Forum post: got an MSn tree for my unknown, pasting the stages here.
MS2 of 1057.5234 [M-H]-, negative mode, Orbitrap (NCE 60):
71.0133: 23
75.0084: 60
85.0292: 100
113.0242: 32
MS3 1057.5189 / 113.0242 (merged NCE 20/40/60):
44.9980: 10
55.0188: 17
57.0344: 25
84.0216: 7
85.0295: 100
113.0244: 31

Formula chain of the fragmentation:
C52H81O22-, minus C47H76O19 gives C5H5O3-
- Which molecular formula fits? C52H82O22
- Ontology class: Prenol lipids / Terpene glycosides
- Compound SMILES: CC1OC(OC2C(OC(=O)C34CCC(C)(C)CC3C3=CCC5C6(C)CCC(OC7OC(C(=O)O)C(O)C(O)C7O)C(C)(C)C6CCC5(C)C3(C)CC4O)OC(CO)C2O)C(O)C(O)C1OC1OCC(O)C(O)C1O
